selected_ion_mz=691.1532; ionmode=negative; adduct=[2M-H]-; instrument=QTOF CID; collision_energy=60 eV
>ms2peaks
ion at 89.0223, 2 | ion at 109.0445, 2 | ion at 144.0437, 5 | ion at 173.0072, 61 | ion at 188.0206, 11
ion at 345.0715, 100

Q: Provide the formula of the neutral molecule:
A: C17H15FN2O3S
Q: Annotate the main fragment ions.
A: 345.0715 C17H14FN2O3S-
Q: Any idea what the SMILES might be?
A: Cc1cc(S(=O)(=O)NCc2cc(=O)[nH]c3ccccc23)ccc1F
Q: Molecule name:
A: 4-fluoro-3-methyl-N-[(2-oxo-1,2-dihydroquinolin-4-yl)methyl]benzene-1-sulfonamide
